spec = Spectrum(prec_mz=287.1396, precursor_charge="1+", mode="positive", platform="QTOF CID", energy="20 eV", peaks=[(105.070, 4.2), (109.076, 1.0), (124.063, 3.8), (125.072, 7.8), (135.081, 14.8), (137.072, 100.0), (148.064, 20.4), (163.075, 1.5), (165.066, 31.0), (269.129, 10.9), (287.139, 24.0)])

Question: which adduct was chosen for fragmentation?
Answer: [M+H]+
Question: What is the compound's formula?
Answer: C16H18N2O3
Question: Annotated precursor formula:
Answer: C16H19N2O3+
Question: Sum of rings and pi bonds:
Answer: 9
Question: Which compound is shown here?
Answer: 2-(2,6-dimethylphenoxy)-N-(1-methyl-2-oxo-1,2-dihydropyridin-3-yl)acetamide
Question: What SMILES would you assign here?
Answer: Cc1cccc(C)c1OCC(=O)Nc1cccn(C)c1=O
